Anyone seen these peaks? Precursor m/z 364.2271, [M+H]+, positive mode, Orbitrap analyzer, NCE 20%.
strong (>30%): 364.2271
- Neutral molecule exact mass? 363.2198
- Predicted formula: C24H29NO2
- PRECURSOR_FORMULA: C24H30NO2+
